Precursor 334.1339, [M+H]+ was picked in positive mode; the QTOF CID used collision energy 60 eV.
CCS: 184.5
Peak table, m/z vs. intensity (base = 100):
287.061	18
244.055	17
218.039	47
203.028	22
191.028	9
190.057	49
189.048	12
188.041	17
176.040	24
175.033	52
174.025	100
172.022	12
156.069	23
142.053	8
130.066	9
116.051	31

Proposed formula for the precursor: C15H20N5O2S+. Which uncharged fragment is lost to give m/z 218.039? C5H12N2O. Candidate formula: C15H19N5O2S. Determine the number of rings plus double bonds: 9. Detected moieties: amide; urea; thioether; benzene ring; imidazole. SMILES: CNC(=O)NCCNC(=O)c1cccc(-n2ccnc2SC)c1.
